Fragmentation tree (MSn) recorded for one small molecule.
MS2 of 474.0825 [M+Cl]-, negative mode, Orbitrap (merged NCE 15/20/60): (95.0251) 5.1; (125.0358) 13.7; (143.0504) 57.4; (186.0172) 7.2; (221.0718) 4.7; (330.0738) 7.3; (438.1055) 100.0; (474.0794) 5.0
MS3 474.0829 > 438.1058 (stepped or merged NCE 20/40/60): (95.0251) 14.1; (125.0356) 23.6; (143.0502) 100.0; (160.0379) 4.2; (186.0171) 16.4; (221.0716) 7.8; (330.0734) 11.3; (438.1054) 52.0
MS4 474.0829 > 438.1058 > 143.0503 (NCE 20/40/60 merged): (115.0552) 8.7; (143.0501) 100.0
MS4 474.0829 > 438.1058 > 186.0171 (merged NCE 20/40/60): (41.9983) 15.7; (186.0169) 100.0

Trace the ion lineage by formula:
C23H16ClF3N3O3- -(ClH)-> C23H15F3N3O3- -(C13H8F3N3O2)-> C10H7O-
C23H16ClF3N3O3- -(ClH)-> C23H15F3N3O3- -(C15H12N2O2)-> C8H3F3NO-
What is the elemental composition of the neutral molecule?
C23H16F3N3O3
SMILES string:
O=C(Nc1cccc(C(F)(F)F)c1)c1cccc2cc(Oc3cc(CO)ncn3)ccc12
